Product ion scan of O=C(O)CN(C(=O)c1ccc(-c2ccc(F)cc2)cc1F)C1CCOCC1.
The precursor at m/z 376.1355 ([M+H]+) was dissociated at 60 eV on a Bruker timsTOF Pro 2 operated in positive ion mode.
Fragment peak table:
169.0459 295
188.0442 999 C12H6F2+
189.0516 557 C12H7F2+
217.0465 651 C13H7F2O+
CCS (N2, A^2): 187.8
